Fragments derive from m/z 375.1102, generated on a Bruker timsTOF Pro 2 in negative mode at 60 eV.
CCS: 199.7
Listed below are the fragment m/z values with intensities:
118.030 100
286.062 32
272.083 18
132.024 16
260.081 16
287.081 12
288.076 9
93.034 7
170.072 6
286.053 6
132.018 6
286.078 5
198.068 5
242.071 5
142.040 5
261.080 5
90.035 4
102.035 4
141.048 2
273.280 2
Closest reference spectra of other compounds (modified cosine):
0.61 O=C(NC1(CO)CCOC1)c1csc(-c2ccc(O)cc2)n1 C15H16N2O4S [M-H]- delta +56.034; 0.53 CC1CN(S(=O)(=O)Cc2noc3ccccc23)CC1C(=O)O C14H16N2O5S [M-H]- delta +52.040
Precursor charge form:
[M-H]-
Formula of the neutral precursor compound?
C20H16N4O4
Exam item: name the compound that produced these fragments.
3-[3-(4-methoxyphenyl)-2-oxo-2H-[1,2,4]triazino[2,3-c]quinazolin-6-yl]propanoic acid
2D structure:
n12nc(-c3ccc(OC)cc3)c(=O)nc1c1ccccc1nc2CCC(=O)O
